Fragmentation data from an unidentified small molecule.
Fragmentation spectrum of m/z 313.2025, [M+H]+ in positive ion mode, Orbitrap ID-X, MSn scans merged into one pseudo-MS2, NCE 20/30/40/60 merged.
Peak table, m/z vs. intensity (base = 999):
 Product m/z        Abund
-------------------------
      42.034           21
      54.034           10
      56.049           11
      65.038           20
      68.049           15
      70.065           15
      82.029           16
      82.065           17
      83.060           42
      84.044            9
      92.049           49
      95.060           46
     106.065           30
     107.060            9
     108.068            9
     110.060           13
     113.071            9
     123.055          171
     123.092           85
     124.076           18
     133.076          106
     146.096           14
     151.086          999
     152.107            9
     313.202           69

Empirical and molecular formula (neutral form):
C18H24N4O
Proposed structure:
CC(C)c1nn(C)cc1C(=O)N1CC(N)C(c2ccccc2)C1
Proposed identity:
(3S,4R)-1-[1-methyl-3-(propan-2-yl)-1H-pyrazole-4-carbonyl]-4-phenylpyrrolidin-3-amine
